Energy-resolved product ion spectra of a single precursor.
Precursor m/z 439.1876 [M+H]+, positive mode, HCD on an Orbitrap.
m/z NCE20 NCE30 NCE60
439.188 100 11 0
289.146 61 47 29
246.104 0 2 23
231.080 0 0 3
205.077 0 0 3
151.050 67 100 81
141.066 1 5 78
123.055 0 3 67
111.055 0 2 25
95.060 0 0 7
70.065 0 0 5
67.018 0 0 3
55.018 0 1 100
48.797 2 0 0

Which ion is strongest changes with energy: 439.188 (C22H24FN6O3+) at the low end, 55.018 (C3H3O+) at the high end.
- Can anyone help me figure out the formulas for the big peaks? 289.146 C15H18FN4O+, 246.104 C13H13FN3O+, 151.050 C7H7N2O2+, 123.055 C6H7N2O+, 111.055 C5H7N2O+, 55.018 C3H3O+
- Neutral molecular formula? C22H23FN6O3
- Structure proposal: COc1ccc(-c2ncnc(N3CCN(C(=O)Cn4cnc(C)cc4=O)CC3)c2F)cc1
